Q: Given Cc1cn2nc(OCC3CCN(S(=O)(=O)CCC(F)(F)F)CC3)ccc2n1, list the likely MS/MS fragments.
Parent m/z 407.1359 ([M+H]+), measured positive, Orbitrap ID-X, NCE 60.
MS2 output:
strong (>30%): 150.066 [C7H8N3O+]
medium (5-30%): 69.070 [C5H9+] 97.088 [C6H11N+] 98.096 [C6H12N+] 258.078 [C9H15F3NO2S+]
weak (<5%): 96.081 [C6H10N+] 165.091 166.094
